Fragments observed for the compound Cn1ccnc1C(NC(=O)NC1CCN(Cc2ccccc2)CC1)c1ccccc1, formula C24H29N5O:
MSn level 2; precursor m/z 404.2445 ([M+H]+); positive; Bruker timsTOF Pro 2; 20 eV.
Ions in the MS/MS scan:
mass/charge: 171.092 174.129 188.119 191.155 214.098 217.134 404.245
Abund: 0.884 0.022 1.000 0.367 0.798 0.363 0.218
ann: [C11H11N2+] [C12H16N+] [C11H14N3+] [C12H19N2+] [C12H12N3O+] [C13H17N2O+] [C24H30N5O+]
Collision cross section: 198.5
